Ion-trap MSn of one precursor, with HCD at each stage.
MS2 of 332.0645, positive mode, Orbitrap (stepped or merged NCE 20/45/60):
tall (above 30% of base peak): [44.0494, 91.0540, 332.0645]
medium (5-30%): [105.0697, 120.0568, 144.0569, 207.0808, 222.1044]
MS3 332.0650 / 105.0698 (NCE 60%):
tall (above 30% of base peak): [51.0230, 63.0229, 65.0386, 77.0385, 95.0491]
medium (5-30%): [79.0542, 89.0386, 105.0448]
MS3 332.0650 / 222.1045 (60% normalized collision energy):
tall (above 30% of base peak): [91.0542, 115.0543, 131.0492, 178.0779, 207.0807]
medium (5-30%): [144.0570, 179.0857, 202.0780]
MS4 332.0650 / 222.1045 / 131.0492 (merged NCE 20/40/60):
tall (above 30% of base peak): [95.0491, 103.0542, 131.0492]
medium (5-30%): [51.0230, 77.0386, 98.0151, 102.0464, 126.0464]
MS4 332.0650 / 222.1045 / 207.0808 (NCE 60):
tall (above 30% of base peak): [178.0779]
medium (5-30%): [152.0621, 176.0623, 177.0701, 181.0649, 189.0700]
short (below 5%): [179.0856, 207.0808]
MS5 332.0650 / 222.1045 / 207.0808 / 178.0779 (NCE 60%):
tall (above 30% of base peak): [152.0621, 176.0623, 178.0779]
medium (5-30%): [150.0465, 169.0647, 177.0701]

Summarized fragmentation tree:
C17H19BrNO+, minus C9H10BrNO gives C8H9+
C17H19BrNO+, minus CH5BrN gives C16H14O+, minus C7H7 gives C9H7O+
C17H19BrNO+, minus CH5BrN gives C16H14O+, minus CH3 gives C15H11O+, minus CHO gives C14H10+
adduct: [M+H]+
formula: C17H18BrNO
smiles: CN1CCc2cc(Br)c(O)cc2C(c2ccccc2)C1
